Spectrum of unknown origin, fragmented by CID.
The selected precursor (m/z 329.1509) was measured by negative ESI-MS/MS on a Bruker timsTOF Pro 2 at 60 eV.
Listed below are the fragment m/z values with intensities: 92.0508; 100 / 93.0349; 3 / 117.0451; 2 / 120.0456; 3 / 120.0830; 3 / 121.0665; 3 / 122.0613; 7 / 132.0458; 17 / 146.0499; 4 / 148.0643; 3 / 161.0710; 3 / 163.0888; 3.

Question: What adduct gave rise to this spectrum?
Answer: [M-H]-
Question: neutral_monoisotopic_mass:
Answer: 330.1580
Question: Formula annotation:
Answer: C18H22N2O4
Question: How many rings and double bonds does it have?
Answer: 9
Question: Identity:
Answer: 2-({4-[2-(cyclohex-1-en-1-yl)acetamido]phenyl}formamido)propanoic acid
Question: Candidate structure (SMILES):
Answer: CC(NC(=O)c1ccc(NC(=O)CC2=CCCCC2)cc1)C(=O)O
